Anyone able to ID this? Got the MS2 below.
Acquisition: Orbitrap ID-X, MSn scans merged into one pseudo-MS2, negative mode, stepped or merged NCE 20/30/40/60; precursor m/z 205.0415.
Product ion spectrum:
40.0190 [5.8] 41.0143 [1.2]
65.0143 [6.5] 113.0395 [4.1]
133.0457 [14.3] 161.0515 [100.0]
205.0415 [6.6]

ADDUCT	[M-H]-
NEUTRAL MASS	206.0492
PRECURSOR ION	C10H6FN2O2-
FRAGMENTS	161.0515 C9H6FN2-, 65.0143 C3HN2-
FORMULA	C10H7FN2O2
RDBE	8
SMILES	O=C(O)c1cn[nH]c1-c1ccc(F)cc1
NAME	3-(4-fluorophenyl)-1H-pyrazole-4-carboxylic acid
